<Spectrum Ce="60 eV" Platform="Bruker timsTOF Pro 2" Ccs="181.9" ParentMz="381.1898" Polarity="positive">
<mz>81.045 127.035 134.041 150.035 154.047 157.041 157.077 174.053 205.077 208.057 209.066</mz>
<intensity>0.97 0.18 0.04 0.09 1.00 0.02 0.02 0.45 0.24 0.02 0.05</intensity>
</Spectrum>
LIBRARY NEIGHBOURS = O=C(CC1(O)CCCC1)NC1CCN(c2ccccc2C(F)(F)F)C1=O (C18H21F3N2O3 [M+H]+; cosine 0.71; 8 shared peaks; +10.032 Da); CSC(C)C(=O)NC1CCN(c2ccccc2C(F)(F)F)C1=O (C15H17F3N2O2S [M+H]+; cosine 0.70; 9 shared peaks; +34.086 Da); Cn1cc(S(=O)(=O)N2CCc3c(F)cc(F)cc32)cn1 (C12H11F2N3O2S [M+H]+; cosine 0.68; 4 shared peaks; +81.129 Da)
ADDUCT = [M+H]+
CANDIDATE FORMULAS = C19H23F3N4O (+0.3 ppm), C19H28F4OS (+7.4 ppm), C18H25FN4O4 (-9.1 ppm); 71 CHNOPSFCl formulas within 10 ppm
FORMULA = C19H23F3N4O
FRAGMENTS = 205.077 C11H10FN2O+; 174.053 C8H7F3N+; 154.047 C8H6F2N+; 150.035 C8H5FNO+; 134.041 C8H5FN+; 127.035 C7H5F2+; 81.045 C4H5N2+
RDBE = 9
SMILES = CC(C)(C)n1cc(CNC2CCN(c3ccccc3C(F)(F)F)C2=O)cn1
